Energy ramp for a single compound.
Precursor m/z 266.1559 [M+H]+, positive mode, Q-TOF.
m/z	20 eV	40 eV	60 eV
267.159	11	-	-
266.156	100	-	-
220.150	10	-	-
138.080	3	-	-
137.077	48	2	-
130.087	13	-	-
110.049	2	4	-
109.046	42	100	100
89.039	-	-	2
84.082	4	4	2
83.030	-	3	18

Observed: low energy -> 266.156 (C15H21FNO2+) base peak; high energy -> 109.046 (C7H6F+) base peak.
fragments: 220.150 C14H19FN+, 137.077 C9H10F+, 130.087 C6H12NO2+, 109.046 C7H6F+
formula: C15H20FNO2
smiles: CC(CN1CCCCC1C(=O)O)c1ccc(F)cc1
